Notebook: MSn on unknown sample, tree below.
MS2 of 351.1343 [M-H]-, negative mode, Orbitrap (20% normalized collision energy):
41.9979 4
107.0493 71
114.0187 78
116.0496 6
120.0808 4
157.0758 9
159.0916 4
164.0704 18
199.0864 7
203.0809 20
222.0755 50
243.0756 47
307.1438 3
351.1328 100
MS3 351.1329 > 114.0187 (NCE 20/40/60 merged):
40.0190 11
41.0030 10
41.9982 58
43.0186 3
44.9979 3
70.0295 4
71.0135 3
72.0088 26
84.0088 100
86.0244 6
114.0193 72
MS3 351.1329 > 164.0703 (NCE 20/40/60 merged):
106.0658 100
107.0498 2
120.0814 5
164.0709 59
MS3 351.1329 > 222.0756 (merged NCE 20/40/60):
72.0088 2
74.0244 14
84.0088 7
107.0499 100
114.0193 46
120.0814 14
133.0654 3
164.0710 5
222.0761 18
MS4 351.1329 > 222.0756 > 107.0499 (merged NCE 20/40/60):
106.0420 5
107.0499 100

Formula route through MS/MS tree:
C20H19N2O4- -(C9H7N)-> C11H12NO4- -(C4H5NO3)-> C7H7O-
Elemental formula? C20H20N2O4. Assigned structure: c1ccc2[nH]cc(CC(NC(=O)COc3ccccc3C)C(=O)O)c2c1.
